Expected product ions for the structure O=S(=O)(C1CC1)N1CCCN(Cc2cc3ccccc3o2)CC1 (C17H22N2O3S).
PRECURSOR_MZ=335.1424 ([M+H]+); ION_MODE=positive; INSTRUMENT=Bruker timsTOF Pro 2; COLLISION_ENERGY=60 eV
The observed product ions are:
peak 77.040 0.16 = C6H5+
peak 103.055 0.13 = C8H7+
peak 105.034 0.04
peak 131.050 1.00 = C9H7O+
